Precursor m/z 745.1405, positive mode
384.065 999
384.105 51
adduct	[2M+Na]+
formula	C15H20ClNO5S
precursor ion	C30H40Cl2N2NaO10S2+
instrument	Bruker timsTOF Pro 2
collision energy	40 eV
ccs	265.8
